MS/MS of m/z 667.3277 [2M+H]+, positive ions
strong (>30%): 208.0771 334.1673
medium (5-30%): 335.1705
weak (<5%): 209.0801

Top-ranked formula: C16H20FN5O2. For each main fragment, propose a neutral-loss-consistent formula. 334.1673 C16H21FN5O2+, 208.0771 C11H11FNO2+. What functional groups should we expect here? amide; aniline nitrogen; benzene ring; morpholine; aryl fluoride. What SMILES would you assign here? Cc1nnc(CNC(=O)c2ccc(N3CCOCC3)c(F)c2)n1C. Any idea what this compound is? N-[(4,5-dimethyl-4H-1,2,4-triazol-3-yl)methyl]-3-fluoro-4-(morpholin-4-yl)benzamide. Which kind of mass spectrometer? Bruker timsTOF Pro 2. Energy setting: 40 eV. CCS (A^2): 250.1.
